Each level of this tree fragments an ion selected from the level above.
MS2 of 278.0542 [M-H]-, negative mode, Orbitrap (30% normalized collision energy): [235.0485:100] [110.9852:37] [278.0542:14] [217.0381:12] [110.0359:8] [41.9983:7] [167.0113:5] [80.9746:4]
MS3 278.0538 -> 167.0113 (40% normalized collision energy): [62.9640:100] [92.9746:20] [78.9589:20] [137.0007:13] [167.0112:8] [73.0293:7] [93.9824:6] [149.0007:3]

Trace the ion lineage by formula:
C8H13N3O6P- -(C4H5N3O)-> C4H8O5P-
- Based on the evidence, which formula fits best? C8H14N3O6P
- Name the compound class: Pyrimidines and pyrimidine derivatives
- What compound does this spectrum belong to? Cidofovir
- Which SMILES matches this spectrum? Nc1ccn(CC(CO)OCP(=O)(O)O)c(=O)n1
